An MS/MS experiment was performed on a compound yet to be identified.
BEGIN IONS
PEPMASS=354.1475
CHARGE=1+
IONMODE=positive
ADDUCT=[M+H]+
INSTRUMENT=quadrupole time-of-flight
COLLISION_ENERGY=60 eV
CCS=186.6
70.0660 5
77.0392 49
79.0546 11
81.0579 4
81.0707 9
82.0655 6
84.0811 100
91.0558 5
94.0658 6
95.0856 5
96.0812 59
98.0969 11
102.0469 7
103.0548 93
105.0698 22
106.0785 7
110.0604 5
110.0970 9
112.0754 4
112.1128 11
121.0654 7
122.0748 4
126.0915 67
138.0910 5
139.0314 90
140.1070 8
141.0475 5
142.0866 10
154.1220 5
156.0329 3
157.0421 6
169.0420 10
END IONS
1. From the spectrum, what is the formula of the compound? C18H24ClNO4
2. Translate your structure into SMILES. Cc1cc(OCC(=O)N2CCCC(CCC(=O)O)C2)cc(C)c1Cl
